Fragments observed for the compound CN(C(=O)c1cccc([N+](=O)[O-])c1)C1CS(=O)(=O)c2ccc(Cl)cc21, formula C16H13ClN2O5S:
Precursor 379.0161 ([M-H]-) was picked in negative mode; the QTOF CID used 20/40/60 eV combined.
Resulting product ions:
Strong [> 30 %] | 92.027, 122.025 [C6H4NO2-], 192.022 [C10H7ClNO-], 315.055 [C16H12ClN2O3-]
Medium [5–30 %] | 261.066 [C16H9N2O2-], 379.016 [C16H12ClN2O5S-]
CCS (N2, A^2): 178.0
